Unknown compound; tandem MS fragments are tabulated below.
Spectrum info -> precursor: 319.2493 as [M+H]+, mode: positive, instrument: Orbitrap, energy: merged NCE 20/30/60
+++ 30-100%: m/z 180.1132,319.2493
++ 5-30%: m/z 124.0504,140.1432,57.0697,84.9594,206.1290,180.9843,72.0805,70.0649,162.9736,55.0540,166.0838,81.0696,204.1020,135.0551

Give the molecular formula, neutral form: C18H30N4O. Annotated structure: CC1CCN(C(=O)Nc2cc(C(C)(C)C)nn2C)CC12CCC2.
